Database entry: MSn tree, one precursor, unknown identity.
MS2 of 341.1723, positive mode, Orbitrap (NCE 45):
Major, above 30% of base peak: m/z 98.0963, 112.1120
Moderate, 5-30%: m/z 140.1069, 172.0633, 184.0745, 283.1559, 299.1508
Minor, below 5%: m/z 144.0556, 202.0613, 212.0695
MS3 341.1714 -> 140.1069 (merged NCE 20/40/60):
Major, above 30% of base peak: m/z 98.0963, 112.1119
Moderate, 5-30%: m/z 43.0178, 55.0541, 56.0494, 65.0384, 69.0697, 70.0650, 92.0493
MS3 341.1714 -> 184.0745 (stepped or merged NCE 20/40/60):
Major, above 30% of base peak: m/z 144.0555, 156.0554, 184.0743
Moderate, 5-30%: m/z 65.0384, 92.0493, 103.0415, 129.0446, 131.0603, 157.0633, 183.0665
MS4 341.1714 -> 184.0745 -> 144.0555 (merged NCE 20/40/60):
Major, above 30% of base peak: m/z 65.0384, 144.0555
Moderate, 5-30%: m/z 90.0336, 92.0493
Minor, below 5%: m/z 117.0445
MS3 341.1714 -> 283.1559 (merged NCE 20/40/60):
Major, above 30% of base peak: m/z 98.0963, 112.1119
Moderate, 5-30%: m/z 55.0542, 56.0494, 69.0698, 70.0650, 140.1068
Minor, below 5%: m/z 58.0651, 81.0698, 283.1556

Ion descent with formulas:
C17H21N6O2+ -(C9H7N5O)-> C8H14NO+
C17H21N6O2+ -(C7H13N2O2)-> C10H8N4+ -(C2H2N)-> C8H6N3+
C17H21N6O2+ -(CH2N2O)-> C16H19N4O+
Question: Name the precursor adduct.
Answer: [M+H]+
Question: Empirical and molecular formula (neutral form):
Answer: C17H20N6O2
Question: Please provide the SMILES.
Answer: c1cccc2c1nc(-c1nonc1N)n2CC(=O)N1CCCC(C)C1
